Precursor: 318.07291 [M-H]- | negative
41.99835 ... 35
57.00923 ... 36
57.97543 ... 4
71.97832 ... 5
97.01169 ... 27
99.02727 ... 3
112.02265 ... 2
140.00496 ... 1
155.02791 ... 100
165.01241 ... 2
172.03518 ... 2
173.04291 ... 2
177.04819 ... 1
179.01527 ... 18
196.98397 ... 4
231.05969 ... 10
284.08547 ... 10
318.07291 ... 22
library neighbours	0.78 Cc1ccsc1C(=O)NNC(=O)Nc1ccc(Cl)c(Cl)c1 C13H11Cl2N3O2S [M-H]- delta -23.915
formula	C15H17N3OS2
diagnostic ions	41.99835 = cyanate
smiles	Cc1cc(C(=O)NNC(=S)NC(C)c2ccccc2)cs1
instrument	Orbitrap ID-X, MSn scans merged into one pseudo-MS2
collision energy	stepped or merged NCE 20/30/40/60
